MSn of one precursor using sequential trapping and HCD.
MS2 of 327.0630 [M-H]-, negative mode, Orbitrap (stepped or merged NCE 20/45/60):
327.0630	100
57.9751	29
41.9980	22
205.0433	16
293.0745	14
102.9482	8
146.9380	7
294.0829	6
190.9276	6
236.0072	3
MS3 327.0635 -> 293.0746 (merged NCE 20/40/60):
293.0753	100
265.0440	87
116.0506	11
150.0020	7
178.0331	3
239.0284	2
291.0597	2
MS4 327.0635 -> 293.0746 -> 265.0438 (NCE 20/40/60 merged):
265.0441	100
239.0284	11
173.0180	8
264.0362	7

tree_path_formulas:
C17H15N2OS2- -(H2S)-> C17H13N2OS- -(C2H4)-> C15H9N2OS-
{"formula": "C17H16N2OS2", "smiles": "O=c1[nH]c(SCc2ccccc2)nc2sc3c(c12)CCCC3"}
